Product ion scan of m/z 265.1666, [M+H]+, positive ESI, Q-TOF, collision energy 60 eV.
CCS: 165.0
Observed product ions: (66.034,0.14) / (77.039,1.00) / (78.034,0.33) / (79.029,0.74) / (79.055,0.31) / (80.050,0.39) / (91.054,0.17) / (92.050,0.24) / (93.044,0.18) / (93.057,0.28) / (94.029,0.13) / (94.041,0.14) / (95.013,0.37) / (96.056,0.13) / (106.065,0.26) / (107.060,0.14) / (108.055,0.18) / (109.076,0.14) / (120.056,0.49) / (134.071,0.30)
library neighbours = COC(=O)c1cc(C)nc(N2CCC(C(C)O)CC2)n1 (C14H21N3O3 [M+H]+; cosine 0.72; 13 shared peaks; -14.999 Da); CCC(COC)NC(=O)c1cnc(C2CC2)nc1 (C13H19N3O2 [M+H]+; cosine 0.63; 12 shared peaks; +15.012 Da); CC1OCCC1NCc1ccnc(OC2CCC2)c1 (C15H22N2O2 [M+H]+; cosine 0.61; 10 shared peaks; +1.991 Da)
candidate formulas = C13H20N4O2 (+2.6 ppm), C11H25N2O3P (-3.6 ppm), C8H21ClN8 (+5.9 ppm), C12H24O6 (+7.7 ppm); 7 CHNOPSFCl formulas within 10 ppm
formula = C13H20N4O2
rdbe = 6
groups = amide
smiles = CCNC(=O)c1ccc(N2CCCOC(C)C2)nn1
